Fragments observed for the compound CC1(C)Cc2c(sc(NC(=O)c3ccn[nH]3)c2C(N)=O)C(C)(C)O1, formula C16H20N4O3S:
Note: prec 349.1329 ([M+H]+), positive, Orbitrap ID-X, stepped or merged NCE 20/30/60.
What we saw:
intense [over 30%]: 95.0239 [C4H3N2O+]; 113.0345; 180.0482 [C9H10NOS+]; 332.1063 [C16H18N3O3S+]. moderate [5 to 30%]: 238.0905 [C12H16NO2S+]; 274.0654 [C13H12N3O2S+]. faint [up to 5%]: 246.0705 [C12H12N3OS+].
